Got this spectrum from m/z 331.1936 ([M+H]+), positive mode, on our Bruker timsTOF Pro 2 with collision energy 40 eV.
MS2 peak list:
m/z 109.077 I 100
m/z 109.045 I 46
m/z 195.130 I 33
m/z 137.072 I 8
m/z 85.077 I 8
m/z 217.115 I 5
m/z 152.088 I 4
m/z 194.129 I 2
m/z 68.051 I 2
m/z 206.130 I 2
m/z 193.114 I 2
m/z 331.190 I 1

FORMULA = C18H23FN4O
SMILES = Cc1n[nH]c(C)c1CC(=O)N1CCN(Cc2cccc(F)c2)CC1
